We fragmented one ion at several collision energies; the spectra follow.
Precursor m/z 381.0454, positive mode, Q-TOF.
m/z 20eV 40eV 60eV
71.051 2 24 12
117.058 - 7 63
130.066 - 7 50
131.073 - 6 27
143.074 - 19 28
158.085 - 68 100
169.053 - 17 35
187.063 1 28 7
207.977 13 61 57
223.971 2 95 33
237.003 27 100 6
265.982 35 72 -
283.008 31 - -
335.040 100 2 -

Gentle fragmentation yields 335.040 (C15H16BrN2O2+) as the main ion, while stronger fragmentation makes 158.085 (C10H10N2+) the main ion.
1. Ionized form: [M+H]+
2. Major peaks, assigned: 335.040 C15H16BrN2O2+; 283.008 C11H12BrN2O2+; 265.982 C11H9BrNO2+; 237.003 C10H10BrN2+; 207.977 C9H7BrN+; 187.063 C11H9NO2+; 169.053 C11H7NO+; 158.085 C10H10N2+
3. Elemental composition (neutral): C16H17BrN2O4
4. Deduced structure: O=C(O)C(Cc1c[nH]c2ccc(Br)cc12)NC(=O)C1CCCO1
